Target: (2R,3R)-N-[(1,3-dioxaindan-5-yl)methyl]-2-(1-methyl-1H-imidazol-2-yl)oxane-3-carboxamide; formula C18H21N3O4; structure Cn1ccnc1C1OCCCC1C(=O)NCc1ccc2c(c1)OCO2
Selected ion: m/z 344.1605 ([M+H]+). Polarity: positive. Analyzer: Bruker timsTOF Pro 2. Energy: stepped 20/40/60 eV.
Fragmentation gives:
# Intense [30-100%]
135.0448 [C8H7O2+], 167.1189 [C9H15N2O+], 193.0981 [C10H13N2O2+], 344.1610 [C18H22N3O4+]
# Moderate [5-30%]
77.0394 [C6H5+], 107.0613 [C6H7N2+], 121.0770 [C7H9N2+], 122.0846 [C7H10N2+], 147.0926 [C9H11N2+], 149.1083 [C9H13N2+]
# Faint [0-5%]
95.0614 [C5H7N2+], 111.0448 [C6H7O2+]
Ion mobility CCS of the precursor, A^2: 179.3
